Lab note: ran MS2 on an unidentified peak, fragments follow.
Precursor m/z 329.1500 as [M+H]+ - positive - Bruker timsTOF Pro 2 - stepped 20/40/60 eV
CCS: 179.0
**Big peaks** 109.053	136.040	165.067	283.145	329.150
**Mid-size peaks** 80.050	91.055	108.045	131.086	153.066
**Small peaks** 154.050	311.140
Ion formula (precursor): C18H21N2O4+. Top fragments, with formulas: 283.145 C17H19N2O2+; 136.040 C7H6NO2+; 109.053 C6H7NO+. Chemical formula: C18H20N2O4. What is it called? 2-{[(1-methyl-2-oxo-1,2-dihydropyridin-4-yl)formamido]methyl}-2-phenylbutanoic acid. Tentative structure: CCC(CNC(=O)c1ccn(C)c(=O)c1)(C(=O)O)c1ccccc1.
